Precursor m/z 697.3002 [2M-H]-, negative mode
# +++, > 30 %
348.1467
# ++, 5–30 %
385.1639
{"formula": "C19H19N5O2", "instrument": "Bruker timsTOF Pro 2", "collision_energy": "40 eV", "ccs": "266.8"}
